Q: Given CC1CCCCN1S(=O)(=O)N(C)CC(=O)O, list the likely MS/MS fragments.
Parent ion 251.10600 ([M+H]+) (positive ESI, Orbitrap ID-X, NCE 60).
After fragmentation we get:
m/z: 44.04933 55.05402 56.04926 70.06483 84.08045 98.09609 108.01101 124.00597
Relative: 100 29 18 14 45 35 8 12
ion: [C2H6N+] [C4H7+] [C3H6N+] [C4H8N+] [C5H10N+] [C6H12N+] [C2H6NO2S+] [C2H6NO3S+]
